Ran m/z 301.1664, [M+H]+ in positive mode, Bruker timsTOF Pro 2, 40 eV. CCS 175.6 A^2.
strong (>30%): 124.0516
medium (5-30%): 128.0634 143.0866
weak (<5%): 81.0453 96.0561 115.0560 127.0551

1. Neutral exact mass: 300.1586
2. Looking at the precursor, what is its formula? C16H21N4O2+
3. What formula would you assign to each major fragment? 143.0866 C11H11+; 128.0634 C10H8+; 124.0516 C5H6N3O+; 96.0561 C4H6N3+; 81.0453 C4H5N2+
4. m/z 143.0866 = C11H11+
5. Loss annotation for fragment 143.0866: C5H10N4O2
6. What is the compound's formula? C16H20N4O2
7. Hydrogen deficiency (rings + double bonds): 9
8. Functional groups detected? urea; benzene ring; pyrazole
9. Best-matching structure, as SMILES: Cn1cc(NC(=O)NCC2CCOC2c2ccccc2)cn1
